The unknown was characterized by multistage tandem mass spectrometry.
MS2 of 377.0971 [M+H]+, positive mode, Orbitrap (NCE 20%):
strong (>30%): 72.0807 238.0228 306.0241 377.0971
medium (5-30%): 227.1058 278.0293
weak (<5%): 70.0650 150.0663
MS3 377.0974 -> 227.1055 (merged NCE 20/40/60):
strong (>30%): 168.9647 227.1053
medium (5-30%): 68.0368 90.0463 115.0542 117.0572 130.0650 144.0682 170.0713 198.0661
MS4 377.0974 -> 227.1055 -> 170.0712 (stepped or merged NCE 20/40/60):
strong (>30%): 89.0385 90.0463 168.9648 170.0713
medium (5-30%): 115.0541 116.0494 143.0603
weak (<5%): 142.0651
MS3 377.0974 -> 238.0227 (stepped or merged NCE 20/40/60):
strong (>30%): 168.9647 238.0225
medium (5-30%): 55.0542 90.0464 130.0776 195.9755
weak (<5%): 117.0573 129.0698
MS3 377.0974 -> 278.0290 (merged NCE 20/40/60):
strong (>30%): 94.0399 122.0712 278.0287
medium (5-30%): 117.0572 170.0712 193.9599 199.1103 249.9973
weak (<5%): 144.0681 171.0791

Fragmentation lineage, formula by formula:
C17H22BrN4O+ -(C4H9BrN)-> C13H13N3O+
C17H22BrN4O+ -(C6H9N3O)-> C11H13BrN+
C17H22BrN4O+ -(C5H9NO)-> C12H13BrN3+
{"formula": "C17H21BrN4O", "smiles": "CCn1cc(NC(=O)C(c2ccc(Br)cc2)N2CCCC2)cn1"}
